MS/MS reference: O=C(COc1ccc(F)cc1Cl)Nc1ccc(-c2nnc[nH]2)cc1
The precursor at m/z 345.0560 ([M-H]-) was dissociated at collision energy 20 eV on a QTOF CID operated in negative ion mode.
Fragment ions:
**over 30%** 144.987 [C6H3ClFO-], 199.063 [C10H7N4O-], 287.051, 309.080 [C16H10FN4O2-], 345.057 [C16H11ClFN4O2-]
**5 to 30%** 159.068, 160.052, 169.052 [C9H5N4-], 171.056
**up to 5%** 184.981 [C8H3ClFO2-], 200.062
